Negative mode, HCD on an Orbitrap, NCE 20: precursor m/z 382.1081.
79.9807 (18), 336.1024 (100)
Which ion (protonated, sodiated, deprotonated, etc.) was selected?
[M+HCOO]-
Exact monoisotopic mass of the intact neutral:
337.1096
Anyone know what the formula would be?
C15H19N3O4S
In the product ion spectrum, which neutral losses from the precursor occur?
CH2O2 (formic acid from the adduct) to 336.1024
Rings/DBs:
8
Substructure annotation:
amide, sulfonamide, benzene ring, pyrrolidine
Any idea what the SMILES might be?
NS(=O)(=O)C1CCN(C(=O)c2ccc(C(=O)NC3CC3)cc2)C1
